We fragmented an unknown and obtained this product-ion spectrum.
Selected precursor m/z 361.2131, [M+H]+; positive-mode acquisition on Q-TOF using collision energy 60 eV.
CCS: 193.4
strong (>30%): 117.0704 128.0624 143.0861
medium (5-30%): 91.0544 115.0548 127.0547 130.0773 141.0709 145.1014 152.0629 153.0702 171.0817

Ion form [M+H]+; neutral M computed as 361.2131 - 1.0073 = 360.2058.
formula_candidates=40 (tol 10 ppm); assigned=C20H28N2O4; error=+2.5 ppm; rdbe=8
Formulas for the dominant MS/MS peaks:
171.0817 C12H11O+, loss of C8H18N2O3
153.0702 C12H9+, loss of C8H20N2O4
143.0861 C11H11+, loss of C9H18N2O4
141.0709 C11H9+, loss of C9H20N2O4
128.0624 C10H8+, loss of C10H21N2O4
127.0547 C10H7+, loss of C10H22N2O4
117.0704 C9H9+, loss of C11H20N2O4
115.0548 C9H7+, loss of C11H22N2O4
91.0544 C7H7+, loss of C13H22N2O4; benzyl/tropylium
Formula C20H28N2O4 - structure O=C(O)c1ccccc1C1CCN(C(=O)NCCOC2CCCC2)CC1.
